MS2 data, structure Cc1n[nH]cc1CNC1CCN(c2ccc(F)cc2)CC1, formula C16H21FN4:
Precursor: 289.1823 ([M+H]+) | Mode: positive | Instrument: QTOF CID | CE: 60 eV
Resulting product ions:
66.035 11
68.050 13
95.030 5
95.061 100
122.040 15
124.056 27
150.071 3
Collision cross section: 168.8
